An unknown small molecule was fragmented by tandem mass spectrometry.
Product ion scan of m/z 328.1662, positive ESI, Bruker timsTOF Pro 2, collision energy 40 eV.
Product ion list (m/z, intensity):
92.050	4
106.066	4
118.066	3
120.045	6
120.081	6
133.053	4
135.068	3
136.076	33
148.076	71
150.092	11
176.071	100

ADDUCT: [M+H]+
FORMULA: C18H21N3O3
SMILES: CN1CCOc2ccc(C(=O)NCC(CO)c3cccnc3)cc21
NAME: N-[3-hydroxy-2-(pyridin-3-yl)propyl]-4-methyl-3,4-dihydro-2H-1,4-benzoxazine-6-carboxamide
